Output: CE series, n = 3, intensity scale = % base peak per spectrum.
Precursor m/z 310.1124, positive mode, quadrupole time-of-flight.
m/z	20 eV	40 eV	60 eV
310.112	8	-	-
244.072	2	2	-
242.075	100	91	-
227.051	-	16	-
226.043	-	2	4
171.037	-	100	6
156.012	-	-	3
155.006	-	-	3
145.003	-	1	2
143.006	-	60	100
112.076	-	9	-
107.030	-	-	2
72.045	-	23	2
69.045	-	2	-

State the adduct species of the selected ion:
[M+H]+
What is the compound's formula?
C15H17ClFN3O
Please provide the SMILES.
c1cc(Cl)cc(F)c1C(C)(C)C(=O)NCCn1ccnc1
